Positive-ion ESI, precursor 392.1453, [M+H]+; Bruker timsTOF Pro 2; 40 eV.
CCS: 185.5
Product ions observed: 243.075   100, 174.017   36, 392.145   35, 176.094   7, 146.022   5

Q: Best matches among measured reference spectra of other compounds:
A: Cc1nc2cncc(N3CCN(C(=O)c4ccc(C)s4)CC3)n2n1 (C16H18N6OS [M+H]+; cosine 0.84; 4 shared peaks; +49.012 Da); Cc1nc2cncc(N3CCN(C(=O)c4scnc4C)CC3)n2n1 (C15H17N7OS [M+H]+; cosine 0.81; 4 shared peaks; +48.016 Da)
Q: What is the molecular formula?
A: C17H16F3N7O
Q: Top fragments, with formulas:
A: 243.075 C11H10F3N2O+; 174.017 C7H3F3NO+
Q: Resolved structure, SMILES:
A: Cc1cc(N2CCN(C(=O)c3ccncc3C(F)(F)F)CC2)n2ncnc2n1
